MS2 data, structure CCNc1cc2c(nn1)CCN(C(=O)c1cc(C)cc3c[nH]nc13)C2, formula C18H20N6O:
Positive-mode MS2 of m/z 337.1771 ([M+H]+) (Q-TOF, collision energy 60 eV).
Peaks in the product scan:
77.039:180 80.051:44 93.060:37 104.050:999 107.048:61 122.072:108 131.061:372 131.066:98 135.079:73 136.089:43 147.067:72 149.084:122 150.104:196 151.111:83 159.056:443 163.099:132 176.107:52 177.115:221 177.129:38 197.071:38
Collision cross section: 187.3
